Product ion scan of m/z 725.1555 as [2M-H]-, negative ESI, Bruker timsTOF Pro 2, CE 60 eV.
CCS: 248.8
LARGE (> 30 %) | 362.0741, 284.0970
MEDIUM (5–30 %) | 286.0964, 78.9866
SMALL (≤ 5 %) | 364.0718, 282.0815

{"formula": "C14H19ClFN3O3S", "fragments": "284.0970 C13H16ClFN3O-, 78.9866 CH3O2S-", "groups": "amide, aniline nitrogen, sulfonamide, benzene ring, pyrrolidine, aryl fluoride, aryl chloride", "name": "N-[1-(3-chloro-4-fluorophenyl)pyrrolidin-3-yl]-2-methanesulfonamidopropanamide", "smiles": "c1cc(F)c(Cl)cc1N1CCC(NC(=O)C(C)NS(C)(=O)=O)C1"}
